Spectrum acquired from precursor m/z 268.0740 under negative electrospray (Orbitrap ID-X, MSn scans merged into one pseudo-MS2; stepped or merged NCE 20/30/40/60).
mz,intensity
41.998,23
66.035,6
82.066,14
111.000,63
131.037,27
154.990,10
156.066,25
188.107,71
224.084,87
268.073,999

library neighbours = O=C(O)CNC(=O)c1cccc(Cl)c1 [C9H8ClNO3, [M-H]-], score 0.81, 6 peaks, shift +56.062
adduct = [M-H]-
candidate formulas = C11H18ClF2NS (-1.4 ppm), C12H16NO4P (-1.6 ppm), C13H16ClNO3 (-2.2 ppm), C8H13F2N3O5 (-3.9 ppm), C6H16ClN7OS (-4.8 ppm); 12 CHNOPSFCl formulas within 5 ppm
formula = C13H16ClNO3
precursor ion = C13H15ClNO3-
fragments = 224.084 C12H15ClNO-; 188.107 C12H14NO-; 111.000 C6H4Cl-
neutral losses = CO2 (carbon dioxide) to 224.084
smiles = CC(C)CC(NC(=O)c1ccccc1Cl)C(=O)O
